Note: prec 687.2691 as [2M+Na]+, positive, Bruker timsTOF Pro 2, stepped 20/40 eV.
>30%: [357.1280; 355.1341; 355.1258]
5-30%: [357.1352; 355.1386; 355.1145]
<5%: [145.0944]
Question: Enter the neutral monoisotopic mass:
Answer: 332.1404
Question: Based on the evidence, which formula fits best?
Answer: C17H21ClN4O
Question: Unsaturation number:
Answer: 9
